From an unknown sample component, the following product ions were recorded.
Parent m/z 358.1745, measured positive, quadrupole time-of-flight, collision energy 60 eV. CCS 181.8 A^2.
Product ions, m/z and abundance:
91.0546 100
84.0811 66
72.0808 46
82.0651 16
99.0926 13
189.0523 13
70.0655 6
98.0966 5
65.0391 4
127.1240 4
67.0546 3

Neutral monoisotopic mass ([M+H]+): 358.1745 - 1.0073 = 357.1672 Da
Candidates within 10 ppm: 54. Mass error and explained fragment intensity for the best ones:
C10H22F3N9S +0.4 ppm, 100%
C17H22F3N3O2 +2.3 ppm, 100%
C15H19N9O2 +2.9 ppm, 100%
C19H23N3O4 -4.6 ppm, 100%
C14H23N5O6 +6.7 ppm, 100%
Candidates C17H22F3N3O2 and C15H19N9O2 explain the spectrum equally; C17H22F3N3O2 is correct (+2.3 ppm, RDBE 7).
Main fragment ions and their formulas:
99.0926 C5H11N2+, loss of C12H12F3NO2
91.0546 C7H7+, loss of C10H16F3N3O2; benzyl/tropylium
84.0811 C5H10N+, loss of C12H13F3N2O2; tetrahydropyridinium (piperidine type)
82.0651 C5H8N+, loss of C12H15F3N2O2
72.0808 C4H10N+, loss of C13H13F3N2O2
Substructures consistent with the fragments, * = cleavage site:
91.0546 *Cc1ccccc1*
84.0811 *C1CCN(*)CC1
82.0651 *C1CCN(*)CC1
Formula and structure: C17H22F3N3O2; O=C(NCc1ccccc1OCC(F)(F)F)N1CCN2CCC1CC2
